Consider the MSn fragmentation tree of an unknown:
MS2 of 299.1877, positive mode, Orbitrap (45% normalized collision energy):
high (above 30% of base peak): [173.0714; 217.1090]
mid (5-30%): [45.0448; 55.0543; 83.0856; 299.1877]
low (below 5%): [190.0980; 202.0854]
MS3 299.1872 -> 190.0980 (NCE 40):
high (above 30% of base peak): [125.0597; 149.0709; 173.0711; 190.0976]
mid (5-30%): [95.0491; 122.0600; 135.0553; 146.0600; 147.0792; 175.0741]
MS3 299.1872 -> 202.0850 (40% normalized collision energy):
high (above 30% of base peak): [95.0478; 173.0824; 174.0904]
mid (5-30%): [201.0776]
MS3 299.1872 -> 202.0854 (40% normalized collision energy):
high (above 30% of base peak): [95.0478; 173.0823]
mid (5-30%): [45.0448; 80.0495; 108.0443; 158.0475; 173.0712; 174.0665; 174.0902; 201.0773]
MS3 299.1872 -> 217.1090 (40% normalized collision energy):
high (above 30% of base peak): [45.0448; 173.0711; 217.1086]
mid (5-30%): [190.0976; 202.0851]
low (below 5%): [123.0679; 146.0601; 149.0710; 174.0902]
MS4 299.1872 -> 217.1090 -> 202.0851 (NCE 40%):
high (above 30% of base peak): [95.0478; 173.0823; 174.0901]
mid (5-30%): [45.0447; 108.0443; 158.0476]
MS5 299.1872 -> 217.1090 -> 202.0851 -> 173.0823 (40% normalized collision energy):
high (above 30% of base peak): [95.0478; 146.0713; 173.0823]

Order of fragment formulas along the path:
C17H23N4O+ -(C7H13)-> C10H10N4O+
C17H23N4O+ -(C7H13)-> C10H10N4O+
C17H23N4O+ -(C6H10)-> C11H13N4O+ -(CH3)-> C10H10N4O+ -(CHO)-> C9H9N4+
{"adduct": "[M+H]+", "formula": "C17H22N4O", "name": "VUT-MK142", "smiles": "COc1ccc(Nc2cc(NC3CCCCC3)ncn2)cc1"}
